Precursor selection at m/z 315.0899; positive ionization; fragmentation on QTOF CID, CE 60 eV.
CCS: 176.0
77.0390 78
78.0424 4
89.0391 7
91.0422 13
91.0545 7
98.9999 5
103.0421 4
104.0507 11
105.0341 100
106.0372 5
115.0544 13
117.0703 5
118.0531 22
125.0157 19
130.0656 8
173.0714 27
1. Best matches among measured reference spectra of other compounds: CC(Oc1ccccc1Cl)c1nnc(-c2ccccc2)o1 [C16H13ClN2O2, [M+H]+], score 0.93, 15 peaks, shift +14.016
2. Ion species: [M+H]+
3. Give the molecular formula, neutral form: C17H15ClN2O2
4. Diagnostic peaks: 125.0157 = chlorobenzyl, 77.0390 = phenyl
5. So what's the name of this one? 2-[1-(4-chloro-3-methylphenoxy)ethyl]-5-phenyl-1,3,4-oxadiazole
6. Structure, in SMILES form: Cc1cc(OC(C)c2nnc(-c3ccccc3)o2)ccc1Cl
